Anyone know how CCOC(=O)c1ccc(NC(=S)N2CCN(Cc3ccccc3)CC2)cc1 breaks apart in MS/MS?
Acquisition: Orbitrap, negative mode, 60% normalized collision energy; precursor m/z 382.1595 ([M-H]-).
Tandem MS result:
57.9751 (999) 91.0421 (97) 92.0500 (76) 134.0063 (96)
135.0319 (508) 136.0397 (135) 164.0708 (871) 164.9882 (25)
177.9959 (55) 181.0321 (34) 189.0661 (57) 309.1296 (30)
310.1373 (21) 354.1273 (57) 382.1588 (32)
